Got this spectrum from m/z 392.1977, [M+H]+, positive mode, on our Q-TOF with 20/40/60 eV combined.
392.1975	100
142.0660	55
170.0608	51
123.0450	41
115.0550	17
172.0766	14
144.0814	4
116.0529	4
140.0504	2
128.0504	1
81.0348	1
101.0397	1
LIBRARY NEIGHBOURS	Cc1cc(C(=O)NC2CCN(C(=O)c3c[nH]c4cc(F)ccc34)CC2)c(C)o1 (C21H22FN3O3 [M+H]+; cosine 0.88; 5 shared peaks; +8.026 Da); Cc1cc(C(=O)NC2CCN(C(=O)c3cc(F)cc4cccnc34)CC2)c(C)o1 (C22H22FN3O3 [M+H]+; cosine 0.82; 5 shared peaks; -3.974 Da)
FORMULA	C23H25N3O3
SMILES	Cc1cc(C(=O)NC2CCN(C(=O)c3cc4ccccc4nc3C)CC2)c(C)o1
